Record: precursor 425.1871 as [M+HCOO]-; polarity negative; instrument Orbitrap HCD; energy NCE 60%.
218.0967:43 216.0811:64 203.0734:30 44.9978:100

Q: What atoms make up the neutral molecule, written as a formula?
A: C26H24N2O
Q: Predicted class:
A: Organoheterocyclic compounds > Quinolines and derivatives > Phenylquinolines
Q: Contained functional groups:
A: amide; benzene ring; pyridine
Q: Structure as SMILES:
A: CCC(NC(=O)c1c(C)c(-c2ccccc2)nc2ccccc12)c1ccccc1
